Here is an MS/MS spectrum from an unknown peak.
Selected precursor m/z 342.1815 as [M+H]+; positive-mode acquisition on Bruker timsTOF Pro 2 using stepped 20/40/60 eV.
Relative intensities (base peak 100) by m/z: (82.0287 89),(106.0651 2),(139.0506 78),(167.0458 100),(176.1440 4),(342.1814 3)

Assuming [M+H]+, subtracting the adduct gives 342.1815 - 1.0073 = 341.1742 Da for the neutral.
Candidates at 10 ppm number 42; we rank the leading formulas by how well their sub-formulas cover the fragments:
C19H23N3O3 +0.8 ppm, 100%
C12H23N9OS -1.2 ppm, 100%
C16H24FN3O4 -2.5 ppm, 100%
C14H24ClN7O +3.3 ppm, 100%
C13H24N7O2P +3.9 ppm, 100%
Coverage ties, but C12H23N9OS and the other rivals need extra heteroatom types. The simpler C19H23N3O3 is right (+0.8 ppm; RDBE 10).
Identify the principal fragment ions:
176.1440 C12H18N+, loss of C7H6N2O3
167.0458 C7H7N2O3+, loss of C12H17N
139.0506 C6H7N2O2+, loss of C13H17NO
Match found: C19H23N3O3 / CC(C)C1CCc2ccccc2N1C(=O)Cn1ccc(=O)n(C)c1=O
